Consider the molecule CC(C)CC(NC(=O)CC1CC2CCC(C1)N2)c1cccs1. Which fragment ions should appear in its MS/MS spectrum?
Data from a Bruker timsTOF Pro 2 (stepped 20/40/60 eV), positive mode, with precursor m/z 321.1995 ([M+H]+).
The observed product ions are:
tall [> 30 %] at m/z 97.0109 [C5H5S+], 152.1076 [C9H14NO+], 321.1999 [C18H29N2OS+].
medium [5–30 %] at m/z 153.0740 [C9H13S+].
short [≤ 5 %] at m/z 169.1341 [C9H17N2O+].
CCS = 183.6
